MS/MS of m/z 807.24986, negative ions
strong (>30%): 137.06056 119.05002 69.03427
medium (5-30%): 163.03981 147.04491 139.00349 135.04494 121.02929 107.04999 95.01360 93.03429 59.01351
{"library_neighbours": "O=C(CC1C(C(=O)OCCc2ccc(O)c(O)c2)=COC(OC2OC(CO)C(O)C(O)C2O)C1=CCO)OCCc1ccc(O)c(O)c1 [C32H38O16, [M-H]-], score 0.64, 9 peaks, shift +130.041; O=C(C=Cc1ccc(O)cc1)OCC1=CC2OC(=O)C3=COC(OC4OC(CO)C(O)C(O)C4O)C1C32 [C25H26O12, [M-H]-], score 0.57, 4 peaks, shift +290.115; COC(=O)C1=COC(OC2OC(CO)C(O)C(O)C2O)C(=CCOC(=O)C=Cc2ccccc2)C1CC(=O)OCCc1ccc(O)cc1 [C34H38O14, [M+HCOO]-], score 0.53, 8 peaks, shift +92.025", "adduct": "[M-H]-", "formula": "C41H44O17", "fragments": "163.03981 C9H7O3-; 139.00349 C6H3O4-; 137.06056 C8H9O2-; 135.04494 C8H7O2-; 121.02929 C7H5O2-; 119.05002 C8H7O-; 107.04999 C7H7O-; 69.03427 C4H5O-", "class": "Prenol lipids / Terpene glycosides", "groups": "ester; phenol; alcohol; glycoside; benzene ring", "smiles": "O=C(C=Cc1ccccc1)OCC=C1C(OC2OC(CO)C(O)C(O)C2O)OC=C(C(=O)OCCc2ccc(O)c(O)c2)C1CC(=O)OCCc1ccc(O)c(O)c1", "instrument": "Orbitrap ID-X", "collision_energy": "NCE 60"}
